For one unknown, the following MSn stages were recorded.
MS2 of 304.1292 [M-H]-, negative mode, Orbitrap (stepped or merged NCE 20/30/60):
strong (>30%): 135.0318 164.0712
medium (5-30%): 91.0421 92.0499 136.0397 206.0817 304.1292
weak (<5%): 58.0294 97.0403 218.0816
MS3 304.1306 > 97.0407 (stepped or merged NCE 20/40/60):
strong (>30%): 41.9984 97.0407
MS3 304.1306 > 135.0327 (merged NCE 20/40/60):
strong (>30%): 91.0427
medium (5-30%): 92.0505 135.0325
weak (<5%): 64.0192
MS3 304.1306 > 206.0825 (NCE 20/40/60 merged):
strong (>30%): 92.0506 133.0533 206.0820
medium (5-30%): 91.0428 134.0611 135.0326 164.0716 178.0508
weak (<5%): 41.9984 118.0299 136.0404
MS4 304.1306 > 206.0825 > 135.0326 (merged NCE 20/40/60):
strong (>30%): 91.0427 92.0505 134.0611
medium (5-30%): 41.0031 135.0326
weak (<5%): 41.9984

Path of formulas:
C15H18N3O4- -(C11H13NO3)-> C4H5N2O-
C15H18N3O4- -(C8H13N2O2)-> C7H5NO2-
C15H18N3O4- -(C4H6N2O)-> C11H12NO3- -(C4H7O)-> C7H5NO2-
{"formula": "C15H19N3O4", "smiles": "CCOC(=O)c1ccccc1NC(=O)CC1NCCNC1=O"}
